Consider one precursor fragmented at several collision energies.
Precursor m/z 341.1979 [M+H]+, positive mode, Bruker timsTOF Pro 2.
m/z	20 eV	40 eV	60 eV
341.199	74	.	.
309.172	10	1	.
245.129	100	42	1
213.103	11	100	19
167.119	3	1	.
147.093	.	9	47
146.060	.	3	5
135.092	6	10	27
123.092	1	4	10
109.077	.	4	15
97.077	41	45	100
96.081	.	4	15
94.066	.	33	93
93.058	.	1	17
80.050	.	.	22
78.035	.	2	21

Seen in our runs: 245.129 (C14H17N2O2+) tops the low-energy scan, 97.077 (C5H9N2+) tops the high-energy scan.
Q: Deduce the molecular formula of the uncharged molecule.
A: C19H24N4O2
Q: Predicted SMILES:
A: COC1CC(c2nc(C)c(C)[nH]2)N(CCOc2ccc(C#N)cc2)C1
